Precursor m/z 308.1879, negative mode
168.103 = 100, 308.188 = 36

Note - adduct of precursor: [M-H]-. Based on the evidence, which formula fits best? C17H27NO4. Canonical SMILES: CC1CCC(CCC(=O)N2C(C(=O)O)CC3CCCCC32)O1. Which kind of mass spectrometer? Bruker timsTOF Pro 2. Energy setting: 20/40/60 eV combined. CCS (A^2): 179.3.
